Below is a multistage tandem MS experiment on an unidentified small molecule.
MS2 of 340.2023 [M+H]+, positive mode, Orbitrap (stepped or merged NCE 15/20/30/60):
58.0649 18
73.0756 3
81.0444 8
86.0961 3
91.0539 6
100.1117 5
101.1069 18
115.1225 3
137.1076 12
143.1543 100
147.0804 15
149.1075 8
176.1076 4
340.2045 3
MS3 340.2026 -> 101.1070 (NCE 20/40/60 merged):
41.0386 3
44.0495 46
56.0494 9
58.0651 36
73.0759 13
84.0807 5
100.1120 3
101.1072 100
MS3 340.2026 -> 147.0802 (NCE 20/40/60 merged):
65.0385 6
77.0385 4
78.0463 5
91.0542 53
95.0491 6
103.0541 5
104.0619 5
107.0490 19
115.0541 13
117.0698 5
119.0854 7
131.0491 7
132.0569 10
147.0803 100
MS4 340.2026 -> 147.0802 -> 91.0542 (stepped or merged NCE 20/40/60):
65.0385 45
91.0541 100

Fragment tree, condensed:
C17H27FN3O3+ -(C12H14FNO3)-> C5H13N2+
Question: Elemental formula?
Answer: C17H26FN3O3
Question: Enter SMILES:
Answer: COc1cc(F)c(NC(=O)N2CCCN(C(C)C)CC2)cc1OC
